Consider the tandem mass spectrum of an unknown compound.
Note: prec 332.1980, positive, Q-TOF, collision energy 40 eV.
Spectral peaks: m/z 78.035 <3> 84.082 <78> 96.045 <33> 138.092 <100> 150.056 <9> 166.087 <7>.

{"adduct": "[M+H]+", "formula": "C18H25N3O3", "smiles": "O=C(CCn1ccccc1=O)NC1(C(=O)NCC2CC2)CCCC1"}
